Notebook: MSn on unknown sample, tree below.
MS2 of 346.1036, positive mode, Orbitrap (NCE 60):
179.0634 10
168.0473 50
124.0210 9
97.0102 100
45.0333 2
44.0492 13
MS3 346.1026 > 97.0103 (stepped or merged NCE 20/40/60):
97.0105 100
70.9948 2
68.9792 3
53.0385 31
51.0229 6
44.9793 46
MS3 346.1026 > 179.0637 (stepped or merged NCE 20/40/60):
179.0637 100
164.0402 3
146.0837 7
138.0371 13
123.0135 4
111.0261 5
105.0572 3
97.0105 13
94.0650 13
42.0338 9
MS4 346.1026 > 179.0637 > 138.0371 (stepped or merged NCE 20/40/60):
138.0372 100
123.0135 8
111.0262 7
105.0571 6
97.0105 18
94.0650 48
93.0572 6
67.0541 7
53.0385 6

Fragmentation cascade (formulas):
C17H20N3OS2+ -(C12H15N3OS)-> C5H5S+
C17H20N3OS2+ -(C8H9NOS)-> C9H11N2S+ -(C2H3N)-> C7H8NS+
Q: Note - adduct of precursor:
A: [M+H]+
Q: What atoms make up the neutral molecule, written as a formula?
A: C17H19N3OS2
Q: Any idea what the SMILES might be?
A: Cc1nn(CCNC(=O)Cc2ccsc2)c(C)c1-c1cccs1
